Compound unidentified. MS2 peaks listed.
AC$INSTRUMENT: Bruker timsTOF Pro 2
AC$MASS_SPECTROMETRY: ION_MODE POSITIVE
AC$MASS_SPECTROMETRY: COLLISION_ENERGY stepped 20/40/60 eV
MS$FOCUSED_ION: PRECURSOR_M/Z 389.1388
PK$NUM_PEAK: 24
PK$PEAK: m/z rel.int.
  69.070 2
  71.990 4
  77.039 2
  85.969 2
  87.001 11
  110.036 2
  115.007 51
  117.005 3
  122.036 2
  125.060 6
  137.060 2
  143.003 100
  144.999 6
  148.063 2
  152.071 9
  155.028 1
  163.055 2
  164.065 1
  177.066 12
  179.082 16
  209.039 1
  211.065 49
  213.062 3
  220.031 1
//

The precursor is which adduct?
[M+H]+
Neutral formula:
C17H20N6O3S
Canonical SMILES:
COc1ccc(-c2noc(CSc3nnnn3C3CCCC3)n2)cc1OC
